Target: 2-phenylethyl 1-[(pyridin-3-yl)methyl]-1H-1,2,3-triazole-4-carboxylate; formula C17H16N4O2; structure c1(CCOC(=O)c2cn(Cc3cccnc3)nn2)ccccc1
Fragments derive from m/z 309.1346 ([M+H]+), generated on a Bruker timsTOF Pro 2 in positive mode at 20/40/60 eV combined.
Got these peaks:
77.039 / 16
79.054 / 14
92.050 / 13
103.055 / 12
105.070 / 100
309.135 / 12
Ion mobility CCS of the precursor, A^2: 168.7
